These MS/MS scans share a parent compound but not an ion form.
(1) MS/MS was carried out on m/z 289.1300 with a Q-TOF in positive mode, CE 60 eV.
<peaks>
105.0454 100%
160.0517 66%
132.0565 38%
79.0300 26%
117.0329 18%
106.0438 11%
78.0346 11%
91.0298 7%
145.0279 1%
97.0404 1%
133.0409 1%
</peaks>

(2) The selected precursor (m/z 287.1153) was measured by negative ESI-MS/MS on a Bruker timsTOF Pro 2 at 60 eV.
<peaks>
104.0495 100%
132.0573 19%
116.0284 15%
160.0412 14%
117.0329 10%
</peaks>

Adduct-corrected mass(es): 288.1227 from 289.1300 as [M+H]+; 288.1226 from 287.1153 as [M-H]-.
FORMULA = C14H16N4O3
FRAGMENTS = from the [M+H]+ precursor, 160.0517 C8H6N3O+, 132.0565 C7H6N3+
SMILES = Cc1nn2cccnc2c1C(=O)N1CCC(C)(C(=O)O)C1
